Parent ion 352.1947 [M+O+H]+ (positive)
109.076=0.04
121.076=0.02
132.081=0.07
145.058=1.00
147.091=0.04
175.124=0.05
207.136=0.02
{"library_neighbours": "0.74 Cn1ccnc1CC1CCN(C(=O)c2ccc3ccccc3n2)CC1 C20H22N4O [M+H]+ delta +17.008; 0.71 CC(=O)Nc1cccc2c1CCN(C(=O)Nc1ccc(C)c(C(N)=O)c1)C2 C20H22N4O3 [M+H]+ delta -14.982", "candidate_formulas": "C17H23F2N5 (+1.1 ppm), C16H27F2NO4 (+5.1 ppm), C11H25F4N5O2 (-5.8 ppm), C16H25N5O3 (-9.6 ppm), C15H25N7S (+9.8 ppm); 22 CHNOPSFCl formulas within 10 ppm", "formula": "C17H23F2N5", "groups": "tertiary amine; pyridine; pyrrolidine; pyrazole", "smiles": "Cc1cccc(NCC2CCN(Cc3cnn(CC(F)F)c3)C2)n1", "instrument": "Bruker timsTOF Pro 2", "collision_energy": "40 eV", "ccs": "177.4"}
